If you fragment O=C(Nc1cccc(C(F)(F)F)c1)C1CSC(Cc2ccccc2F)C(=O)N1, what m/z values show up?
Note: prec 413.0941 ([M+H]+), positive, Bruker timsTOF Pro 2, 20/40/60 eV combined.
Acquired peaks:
109.045(43) <C7H6F+>; 153.018(53); 162.072(34) <C10H9FN+>; 179.033(45) <C10H8FS+>; 196.059(100) <C10H11FNS+>; 224.054(53) <C11H11FNOS+>; 385.100(58) <C18H17F4N2OS+>; 413.095(65) <C19H17F4N2O2S+>
CCS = 195.6
